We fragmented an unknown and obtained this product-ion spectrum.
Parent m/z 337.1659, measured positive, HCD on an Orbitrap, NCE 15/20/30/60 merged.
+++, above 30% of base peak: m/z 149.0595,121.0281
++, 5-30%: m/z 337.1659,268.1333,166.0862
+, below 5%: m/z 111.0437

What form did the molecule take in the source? [M+H]+. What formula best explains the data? C19H20N4O2. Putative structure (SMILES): CCOc1ccc(C(=O)NC(Cn2nccn2)c2ccccc2)cc1.
